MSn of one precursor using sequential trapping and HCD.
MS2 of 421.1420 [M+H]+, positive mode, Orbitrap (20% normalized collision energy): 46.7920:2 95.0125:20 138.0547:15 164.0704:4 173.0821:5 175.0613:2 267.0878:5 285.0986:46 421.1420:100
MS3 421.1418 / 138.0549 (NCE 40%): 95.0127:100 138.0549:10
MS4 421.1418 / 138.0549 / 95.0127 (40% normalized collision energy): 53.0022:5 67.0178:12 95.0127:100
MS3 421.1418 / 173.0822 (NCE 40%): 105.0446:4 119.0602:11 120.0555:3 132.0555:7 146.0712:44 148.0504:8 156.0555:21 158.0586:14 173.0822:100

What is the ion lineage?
C21H18FN6O3+, minus C14H10FN5O gives C7H8NO2+, minus C2H5N gives C5H3O2+
C21H18FN6O3+, minus C12H9FN2O3 gives C9H9N4+
FORMULA: C21H17FN6O3
SMILES: N1(c2ncncc2-c2nc(-c3ccccc3F)no2)CCN(C(=O)c2ccco2)CC1
